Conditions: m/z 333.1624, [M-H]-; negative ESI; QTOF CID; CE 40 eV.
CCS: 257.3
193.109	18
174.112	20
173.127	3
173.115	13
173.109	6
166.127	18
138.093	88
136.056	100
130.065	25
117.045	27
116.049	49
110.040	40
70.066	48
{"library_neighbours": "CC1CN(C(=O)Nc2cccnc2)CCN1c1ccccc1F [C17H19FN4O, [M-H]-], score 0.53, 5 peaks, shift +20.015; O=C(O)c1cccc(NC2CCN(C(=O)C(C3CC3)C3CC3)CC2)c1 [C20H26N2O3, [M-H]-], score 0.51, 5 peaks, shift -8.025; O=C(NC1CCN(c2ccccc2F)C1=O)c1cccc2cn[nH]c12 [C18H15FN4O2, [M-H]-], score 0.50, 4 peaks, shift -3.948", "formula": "C18H23FN2O3", "groups": "carboxylic acid, amide, aniline nitrogen, benzene ring, aryl fluoride", "smiles": "O=C(O)C1(C(=O)N2CCCN(c3ccccc3F)CC2)CCCC1"}
